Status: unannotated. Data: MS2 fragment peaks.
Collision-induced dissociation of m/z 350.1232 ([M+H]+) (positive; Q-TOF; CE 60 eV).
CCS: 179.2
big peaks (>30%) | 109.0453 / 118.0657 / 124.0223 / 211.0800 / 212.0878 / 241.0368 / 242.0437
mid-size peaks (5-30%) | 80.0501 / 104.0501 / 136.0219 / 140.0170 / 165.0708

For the [M+H]+ case the neutral comes to 350.1232 - 1.0073 = 349.1159 Da.
10 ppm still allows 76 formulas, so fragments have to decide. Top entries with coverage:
C11H20FN7OS2 +1.3 ppm, 100%
C18H20FNO3S +3.2 ppm, 100%
C12H22F3NO5S -3.3 ppm, 91%
C10H16FN7O6 +3.8 ppm, 91%
C16H22F3NS2 +3.9 ppm, 97%
The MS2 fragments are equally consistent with C18H20FNO3S and with C11H20FN7OS2; C18H20FNO3S is the formula (+3.2 ppm, RDBE 9).
Assigned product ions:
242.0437 C14H9FNS+, loss of C4H12O3
165.0708 C10H10FO+, loss of C8H11NO2S
140.0170 C6H6NOS+, loss of C12H15FO2
136.0219 C7H6NS+, loss of C11H15FO3
109.0453 C7H6F+, loss of C11H15NO3S; fluorobenzyl
Candidate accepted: CCS(=O)(=O)c1ccccc1N1CCOC(c2cccc(F)c2)C1, C18H20FNO3S.
